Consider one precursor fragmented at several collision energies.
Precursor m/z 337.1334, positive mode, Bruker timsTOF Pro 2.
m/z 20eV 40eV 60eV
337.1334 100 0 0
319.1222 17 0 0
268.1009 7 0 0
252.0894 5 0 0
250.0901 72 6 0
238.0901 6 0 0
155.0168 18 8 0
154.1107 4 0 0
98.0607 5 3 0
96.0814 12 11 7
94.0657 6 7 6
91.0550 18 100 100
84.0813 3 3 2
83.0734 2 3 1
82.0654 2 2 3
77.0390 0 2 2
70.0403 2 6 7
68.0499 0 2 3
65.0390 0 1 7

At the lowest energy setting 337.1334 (C15H21N4O3S+) is the base peak; at the highest, 91.0550 (C7H7+) is.
Question: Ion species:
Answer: [M+H]+
Question: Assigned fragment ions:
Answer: 319.1222 C15H19N4O2S+, 250.0901 C13H16NO2S+, 155.0168 C7H7O2S+, 96.0814 C6H10N+, 91.0550 C7H7+
Question: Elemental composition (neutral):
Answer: C15H20N4O3S
Question: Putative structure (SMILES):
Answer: Cc1ccccc1S(=O)(=O)N1CCCC(O)(Cn2ccnn2)C1
